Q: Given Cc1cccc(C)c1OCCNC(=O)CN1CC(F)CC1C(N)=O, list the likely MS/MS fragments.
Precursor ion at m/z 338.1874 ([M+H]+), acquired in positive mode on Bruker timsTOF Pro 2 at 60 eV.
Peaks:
+++ (>30%) at m/z 80.050, 88.056 [C4H7FN+].
++ (5-30%) at m/z 68.050 [C4H6N+], 100.056 [C5H7FN+], 101.064 [C5H8FN+], 143.099 [C7H12FN2+].
+ (<5%) at m/z 78.034 [C5H4N+], 82.066 [C5H8N+], 105.071, 128.052 [C6H7FNO+], 151.086 [C8H11N2O+].
